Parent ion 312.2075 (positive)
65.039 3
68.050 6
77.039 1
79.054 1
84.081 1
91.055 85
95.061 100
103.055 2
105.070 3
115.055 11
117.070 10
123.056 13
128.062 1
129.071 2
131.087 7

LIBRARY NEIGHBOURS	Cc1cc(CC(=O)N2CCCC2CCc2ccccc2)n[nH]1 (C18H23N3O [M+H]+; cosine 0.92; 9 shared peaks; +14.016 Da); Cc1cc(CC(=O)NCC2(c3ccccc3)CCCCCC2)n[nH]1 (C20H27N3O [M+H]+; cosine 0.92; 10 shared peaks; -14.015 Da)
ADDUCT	[M+H]+
CANDIDATE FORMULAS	C19H25N3O (+1.5 ppm), C11H29N5O3S (+3.6 ppm), C17H30NO2P (-3.8 ppm), C9H26FN9S (-4.4 ppm), C16H29N3OS (-9.4 ppm); 16 CHNOPSFCl formulas within 10 ppm
FORMULA	C19H25N3O
FRAGMENTS	123.056 C6H7N2O+; 95.061 C5H7N2+; 91.055 C7H7+
DIAGNOSTIC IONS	91.055 = benzyl/tropylium
RDBE	9
SMILES	Cn1cc(CC(=O)N2CCCCC2CCc2ccccc2)cn1
INSTRUMENT	Bruker timsTOF Pro 2
COLLISION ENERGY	60 eV
CCS	174.2
